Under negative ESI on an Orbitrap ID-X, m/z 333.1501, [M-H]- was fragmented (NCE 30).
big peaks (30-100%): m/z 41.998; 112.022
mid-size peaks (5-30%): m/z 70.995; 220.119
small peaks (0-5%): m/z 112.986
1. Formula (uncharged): C15H22N6OS
2. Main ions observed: 220.119 C10H14N5O-; 112.022 C5H6NS-; 41.998 CNO-
3. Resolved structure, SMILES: CCNc1cc(NCCNC(=O)c2sc(C)nc2C)nc(C)n1
